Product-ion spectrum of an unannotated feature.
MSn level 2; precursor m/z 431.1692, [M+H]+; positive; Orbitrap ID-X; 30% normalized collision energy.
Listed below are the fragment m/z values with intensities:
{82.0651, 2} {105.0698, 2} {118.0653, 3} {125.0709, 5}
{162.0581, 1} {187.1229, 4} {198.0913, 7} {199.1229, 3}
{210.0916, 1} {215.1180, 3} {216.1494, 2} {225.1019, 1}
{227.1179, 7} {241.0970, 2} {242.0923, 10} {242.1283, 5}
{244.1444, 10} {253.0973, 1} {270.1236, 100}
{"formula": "C22H21F3N4O2", "rdbe": "13", "smiles": "Cc1cccc(C2=NC3(CCN(C(=O)Nc4ccccc4C(F)(F)F)CC3)NC2=O)c1"}
